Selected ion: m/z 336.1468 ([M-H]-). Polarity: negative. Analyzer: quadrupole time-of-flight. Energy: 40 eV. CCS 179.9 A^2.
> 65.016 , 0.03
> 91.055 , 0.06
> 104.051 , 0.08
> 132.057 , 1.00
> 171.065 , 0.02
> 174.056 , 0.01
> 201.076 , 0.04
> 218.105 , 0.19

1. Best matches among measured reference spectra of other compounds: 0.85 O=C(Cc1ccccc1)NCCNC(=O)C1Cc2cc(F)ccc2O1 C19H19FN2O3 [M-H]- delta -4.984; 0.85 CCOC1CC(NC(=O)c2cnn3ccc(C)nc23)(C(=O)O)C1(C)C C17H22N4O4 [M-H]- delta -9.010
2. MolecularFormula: C18H19N5O2
3. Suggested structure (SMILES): Cc1ccn2ncc(C(=O)NCCNC(=O)Cc3ccccc3)c2n1
